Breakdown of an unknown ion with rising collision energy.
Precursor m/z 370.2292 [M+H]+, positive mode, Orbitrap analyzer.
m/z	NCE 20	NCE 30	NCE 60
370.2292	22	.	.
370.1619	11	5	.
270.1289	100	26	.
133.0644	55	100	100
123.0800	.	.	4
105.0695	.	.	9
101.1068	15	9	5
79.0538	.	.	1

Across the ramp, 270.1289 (C17H17FNO+) is the base peak at the low end and 133.0644 (C9H9O+) at the high end.
{"fragments": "270.1289 C17H17FNO+; 133.0644 C9H9O+; 101.1068 C5H13N2+", "formula": "C22H28FN3O", "smiles": "N1(C(CNC(=O)c2ccc(C)c(C)c2)c2ccc(F)cc2)CCN(C)CC1"}
